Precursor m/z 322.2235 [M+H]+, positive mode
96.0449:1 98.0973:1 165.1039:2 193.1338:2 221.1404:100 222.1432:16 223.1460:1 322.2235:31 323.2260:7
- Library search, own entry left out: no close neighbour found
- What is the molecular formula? C16H27N5O2
- Looking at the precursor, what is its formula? C16H28N5O2+
- Structural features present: amide, methoxy, tertiary amine, pyrrolidine
- Elucidated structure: CCn1nncc1C(=O)N(C)C1CCCC1N1CCC(OC)C1
- Instrument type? Bruker timsTOF Pro 2
- CE: 20 eV
- Collision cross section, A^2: 177.7
